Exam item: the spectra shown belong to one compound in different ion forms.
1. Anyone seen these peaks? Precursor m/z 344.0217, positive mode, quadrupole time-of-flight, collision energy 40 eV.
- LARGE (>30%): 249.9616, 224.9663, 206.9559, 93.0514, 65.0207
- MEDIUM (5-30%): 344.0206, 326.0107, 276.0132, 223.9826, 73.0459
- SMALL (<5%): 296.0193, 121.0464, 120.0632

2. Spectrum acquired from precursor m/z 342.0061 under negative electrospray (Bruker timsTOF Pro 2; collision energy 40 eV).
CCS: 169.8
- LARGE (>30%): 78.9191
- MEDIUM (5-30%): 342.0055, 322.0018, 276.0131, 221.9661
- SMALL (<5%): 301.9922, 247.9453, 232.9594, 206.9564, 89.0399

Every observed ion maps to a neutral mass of 343.0144 from 344.0217 as [M+H]+, 343.0134 from 342.0061 as [M-H]-.
formula	C13H12BrF2N3O
fragments	from the [M+H]+ precursor, 326.0107 C13H11BrF2N3+, 276.0132 C12H11BrN3+, 249.9616 C9H5BrN3O+, 93.0514 C4H7F2+, 73.0459 C4H6F+
smiles	CC(C)(C(=O)Nc1ccc2cc(Br)cnc2n1)C(F)F
